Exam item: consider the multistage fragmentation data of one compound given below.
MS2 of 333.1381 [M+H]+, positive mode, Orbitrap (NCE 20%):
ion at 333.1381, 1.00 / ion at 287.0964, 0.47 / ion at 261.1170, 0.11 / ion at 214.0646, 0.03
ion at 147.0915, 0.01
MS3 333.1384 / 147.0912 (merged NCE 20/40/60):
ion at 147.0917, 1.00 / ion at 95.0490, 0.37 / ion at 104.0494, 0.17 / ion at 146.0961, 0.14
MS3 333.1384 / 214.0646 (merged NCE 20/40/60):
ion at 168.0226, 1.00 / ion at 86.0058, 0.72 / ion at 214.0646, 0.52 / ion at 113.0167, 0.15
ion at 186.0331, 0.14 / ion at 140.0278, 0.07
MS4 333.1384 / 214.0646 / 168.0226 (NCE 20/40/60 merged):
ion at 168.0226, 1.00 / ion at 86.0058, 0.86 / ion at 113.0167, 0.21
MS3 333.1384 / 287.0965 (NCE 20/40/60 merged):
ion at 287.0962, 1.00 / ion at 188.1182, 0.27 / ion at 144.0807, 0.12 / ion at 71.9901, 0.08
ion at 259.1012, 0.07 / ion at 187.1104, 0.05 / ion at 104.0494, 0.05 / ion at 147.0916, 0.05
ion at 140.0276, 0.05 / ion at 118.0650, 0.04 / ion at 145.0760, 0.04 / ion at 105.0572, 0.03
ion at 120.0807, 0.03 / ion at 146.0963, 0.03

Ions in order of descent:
C16H21N4O2S+, minus C7H10N2O2S gives C9H11N2+
C16H21N4O2S+, minus C8H9N gives C8H12N3O2S+, minus C2H6O gives C6H6N3OS+
C16H21N4O2S+, minus C2H6O gives C14H15N4OS+
1. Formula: C16H20N4O2S
2. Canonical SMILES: c1(N2CCN(c3ccccc3)CC2)nc(N)c(C(=O)OCC)s1
3. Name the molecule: Ethyl 4-amino-2-(4-phenylpiperazin-1-yl)-1,3-thiazole-5-carboxylate
